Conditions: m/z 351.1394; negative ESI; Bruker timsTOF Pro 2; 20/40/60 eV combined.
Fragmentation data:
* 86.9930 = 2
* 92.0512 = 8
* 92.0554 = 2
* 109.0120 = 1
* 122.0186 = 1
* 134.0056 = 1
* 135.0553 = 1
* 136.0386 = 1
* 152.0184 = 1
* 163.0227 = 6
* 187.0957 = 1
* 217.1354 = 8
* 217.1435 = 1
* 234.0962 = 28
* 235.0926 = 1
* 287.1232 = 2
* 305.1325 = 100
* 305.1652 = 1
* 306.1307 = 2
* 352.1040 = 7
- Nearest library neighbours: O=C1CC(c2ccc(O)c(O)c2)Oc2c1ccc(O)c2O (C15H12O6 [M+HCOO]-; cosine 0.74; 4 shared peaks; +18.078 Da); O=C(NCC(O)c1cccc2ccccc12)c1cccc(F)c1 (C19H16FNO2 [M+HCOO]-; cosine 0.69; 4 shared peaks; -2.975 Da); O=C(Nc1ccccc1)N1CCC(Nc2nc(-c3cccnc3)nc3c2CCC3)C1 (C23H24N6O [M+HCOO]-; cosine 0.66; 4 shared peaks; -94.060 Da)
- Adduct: [M+HCOO]-
- Formulas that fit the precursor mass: C11H17F3N6O (-1.3 ppm), C16H22N2O2S (+3.3 ppm), C8H21ClF2N6O2 (+9.6 ppm); 33 CHNOPSFCl formulas within 10 ppm
- Provide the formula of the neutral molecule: C16H22N2O2S
- Elemental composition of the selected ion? C17H23N2O4S-
- Which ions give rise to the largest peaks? 305.1325 C16H21N2O2S-; 234.0962 C13H16NOS-; 92.0512 C6H6N-
- Propose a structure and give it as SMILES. C(CNC(=O)c1ccccc1SC(C)C(N)=O)C1(C)CC1
- Chemical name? 2-[(1-carbamoylethyl)sulfanyl]-N-[2-(1-methylcyclopropyl)ethyl]benzamide
